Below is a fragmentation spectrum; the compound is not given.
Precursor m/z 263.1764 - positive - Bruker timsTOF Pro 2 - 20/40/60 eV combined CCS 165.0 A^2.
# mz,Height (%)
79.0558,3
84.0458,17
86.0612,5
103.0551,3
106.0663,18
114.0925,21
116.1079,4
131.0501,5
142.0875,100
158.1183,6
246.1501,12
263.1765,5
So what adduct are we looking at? [M+H]+. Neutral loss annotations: H3N (ammonia) to 246.1501. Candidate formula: C15H22N2O2. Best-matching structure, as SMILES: C1CCN(C(=O)CC(N)c2ccccc2)CC(C)O1.
